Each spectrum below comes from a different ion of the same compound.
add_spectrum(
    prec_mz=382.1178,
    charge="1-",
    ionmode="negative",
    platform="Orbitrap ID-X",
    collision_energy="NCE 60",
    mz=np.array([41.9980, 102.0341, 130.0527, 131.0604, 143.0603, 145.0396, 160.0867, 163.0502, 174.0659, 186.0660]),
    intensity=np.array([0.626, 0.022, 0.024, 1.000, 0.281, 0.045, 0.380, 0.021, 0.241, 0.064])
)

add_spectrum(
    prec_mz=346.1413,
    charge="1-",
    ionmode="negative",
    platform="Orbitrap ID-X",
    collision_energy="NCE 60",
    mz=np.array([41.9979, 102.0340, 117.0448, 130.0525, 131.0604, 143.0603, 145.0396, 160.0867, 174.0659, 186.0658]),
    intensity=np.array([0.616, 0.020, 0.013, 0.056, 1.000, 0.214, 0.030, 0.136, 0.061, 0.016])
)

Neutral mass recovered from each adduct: 347.1484 from 382.1178 as [M+Cl]-, 347.1486 from 346.1413 as [M-H]-.
FORMULA: C18H17N7O
FRAGMENTS: from the [M-H]- precursor, 160.0867 C9H10N3-, 143.0603 C9H7N2-, 131.0604 C8H7N2-, 130.0525 C8H6N2-, 41.9979 CNO-
SMILES: c1nnnn1C(C(=O)NCCc1nc2ccccc2[nH]1)c1ccccc1
